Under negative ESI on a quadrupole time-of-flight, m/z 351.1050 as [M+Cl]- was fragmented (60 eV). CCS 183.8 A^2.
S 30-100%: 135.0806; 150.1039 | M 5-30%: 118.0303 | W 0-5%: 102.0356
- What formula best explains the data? C16H20N4OS
- Structural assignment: Cn1nc2c(c1NC(=O)CSCc1ccccn1)CCCC2
- Best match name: N-(2-methyl-4,5,6,7-tetrahydro-2H-indazol-3-yl)-2-{[(pyridin-2-yl)methyl]sulfanyl}acetamide
